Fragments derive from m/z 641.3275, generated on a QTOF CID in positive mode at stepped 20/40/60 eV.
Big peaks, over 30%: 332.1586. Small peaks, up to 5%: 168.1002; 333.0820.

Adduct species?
[2M+Na]+
Elemental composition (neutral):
C15H23N3O4
What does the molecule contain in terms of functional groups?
alcohol; methoxy; urea; pyridine
Assigned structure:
CCOC1CC(O)(CNC(=O)Nc2cc(C)cnc2OC)C1
